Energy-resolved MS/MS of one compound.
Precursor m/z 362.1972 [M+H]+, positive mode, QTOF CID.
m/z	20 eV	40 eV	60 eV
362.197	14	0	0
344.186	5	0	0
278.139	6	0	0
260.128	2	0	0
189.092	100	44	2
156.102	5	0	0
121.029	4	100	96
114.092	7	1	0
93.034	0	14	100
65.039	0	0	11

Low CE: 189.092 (C12H13O2+) most intense. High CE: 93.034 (C6H5O+) most intense.
- Label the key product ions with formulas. 189.092 C12H13O2+; 121.029 C7H5O2+; 93.034 C6H5O+; 65.039 C5H5+
- Neutral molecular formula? C20H27NO5
- Enter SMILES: O=C(O)CCN(C(=O)c1cccc(OC2CCCC2)c1)C1CCOCC1
